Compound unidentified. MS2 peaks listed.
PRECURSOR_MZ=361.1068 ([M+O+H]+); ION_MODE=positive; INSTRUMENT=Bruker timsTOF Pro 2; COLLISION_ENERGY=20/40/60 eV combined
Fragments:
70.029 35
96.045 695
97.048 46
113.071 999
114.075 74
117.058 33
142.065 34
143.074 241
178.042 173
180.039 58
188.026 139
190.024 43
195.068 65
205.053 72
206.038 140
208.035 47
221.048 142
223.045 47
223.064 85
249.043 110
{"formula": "C17H17ClN4O2", "smiles": "CC(NC(=O)N1CCn2c(cc3c(Cl)cccc32)C1)c1ccon1"}
